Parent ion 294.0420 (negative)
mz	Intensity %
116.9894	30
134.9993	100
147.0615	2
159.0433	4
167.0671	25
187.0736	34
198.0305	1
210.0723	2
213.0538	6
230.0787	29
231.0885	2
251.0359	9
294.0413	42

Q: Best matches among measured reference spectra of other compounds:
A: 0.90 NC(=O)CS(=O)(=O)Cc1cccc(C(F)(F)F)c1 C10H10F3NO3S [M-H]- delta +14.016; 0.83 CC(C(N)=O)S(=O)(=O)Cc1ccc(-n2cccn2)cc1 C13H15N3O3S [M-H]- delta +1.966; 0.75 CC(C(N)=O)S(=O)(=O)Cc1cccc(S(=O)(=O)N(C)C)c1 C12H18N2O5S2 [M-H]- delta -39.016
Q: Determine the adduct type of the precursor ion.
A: [M-H]-
Q: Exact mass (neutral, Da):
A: 295.0490
Q: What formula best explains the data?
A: C11H12F3NO3S
Q: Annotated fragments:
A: 251.0359 C10H10F3O2S-, 134.9993 C3H5NO3S-, 116.9894 C3H3NO2S-
Q: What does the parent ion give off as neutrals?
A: CHNO (isocyanic acid) to 251.0359
Q: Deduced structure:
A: CC(C(N)=O)S(=O)(=O)Cc1cccc(C(F)(F)F)c1
Q: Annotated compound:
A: 2-{[3-(trifluoromethyl)phenyl]methanesulfonyl}propanamide
Q: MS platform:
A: Bruker timsTOF Pro 2
Q: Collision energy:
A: 20 eV
Q: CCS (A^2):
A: 156.4
